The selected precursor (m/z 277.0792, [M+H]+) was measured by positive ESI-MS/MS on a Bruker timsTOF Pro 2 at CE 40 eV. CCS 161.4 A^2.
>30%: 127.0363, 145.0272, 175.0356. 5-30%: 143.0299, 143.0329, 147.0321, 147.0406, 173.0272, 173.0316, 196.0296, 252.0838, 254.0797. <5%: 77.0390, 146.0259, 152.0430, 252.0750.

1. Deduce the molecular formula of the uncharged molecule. C11H11F3N2O3
2. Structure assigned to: 3-methyl-1-{2-[3-(trifluoromethyl)phenoxy]acetyl}urea
3. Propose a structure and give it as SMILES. CNC(=O)NC(=O)COc1cccc(C(F)(F)F)c1
